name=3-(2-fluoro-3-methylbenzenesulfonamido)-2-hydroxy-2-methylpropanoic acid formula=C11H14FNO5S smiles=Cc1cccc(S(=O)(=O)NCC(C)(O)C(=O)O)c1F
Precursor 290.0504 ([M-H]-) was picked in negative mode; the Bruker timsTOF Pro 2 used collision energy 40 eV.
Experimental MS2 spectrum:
+++ >30%: 77.9650 [NO2S-] 124.0563 168.0122 [C7H6NO2S-] 188.0184 [C7H7FNO2S-]. ++ 5-30%: 104.0500 120.0449. + <5%: 89.0394 [C7H5-] 109.0459 [C7H6F-] 136.0391 150.0018 [C7H4NOS-].
